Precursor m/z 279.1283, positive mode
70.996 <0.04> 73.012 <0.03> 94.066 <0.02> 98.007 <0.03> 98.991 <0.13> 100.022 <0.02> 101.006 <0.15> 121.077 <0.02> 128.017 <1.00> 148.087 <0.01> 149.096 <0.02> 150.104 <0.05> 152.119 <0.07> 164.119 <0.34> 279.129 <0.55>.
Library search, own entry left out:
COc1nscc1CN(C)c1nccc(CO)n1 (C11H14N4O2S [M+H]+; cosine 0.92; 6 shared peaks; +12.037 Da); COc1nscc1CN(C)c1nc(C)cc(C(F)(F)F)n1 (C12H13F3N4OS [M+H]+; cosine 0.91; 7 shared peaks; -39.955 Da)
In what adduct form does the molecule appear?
[M+H]+
Which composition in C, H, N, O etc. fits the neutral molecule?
C13H18N4OS
Functional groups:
methoxy, pyrimidine
Write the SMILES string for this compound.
CCc1cc(C)nc(N(C)Cc2csnc2OC)n1
Instrument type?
Bruker timsTOF Pro 2
Energy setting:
20/40/60 eV combined
